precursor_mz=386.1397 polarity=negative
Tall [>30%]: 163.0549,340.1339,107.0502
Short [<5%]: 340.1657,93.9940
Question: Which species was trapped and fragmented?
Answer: [M+HCOO]-
Question: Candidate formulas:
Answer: C15H23N3O4S (+1.7 ppm), C10H21ClF5N5 (+2.7 ppm), C11H22F2N5O3P (-3.9 ppm), C13H20FN7OS (-5.6 ppm); 52 CHNOPSFCl formulas within 10 ppm
Question: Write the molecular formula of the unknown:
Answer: C15H23N3O4S
Question: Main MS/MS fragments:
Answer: 340.1339 C15H22N3O4S-, 163.0549 C5H11N2O2S-, 107.0502 C7H7O-
Question: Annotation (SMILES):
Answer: C1CN(S(C)(=O)=O)CCN1C(=O)NCCOc1ccc(C)cc1
Question: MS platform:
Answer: Bruker timsTOF Pro 2
Question: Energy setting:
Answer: 20 eV
Question: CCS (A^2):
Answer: 193.2
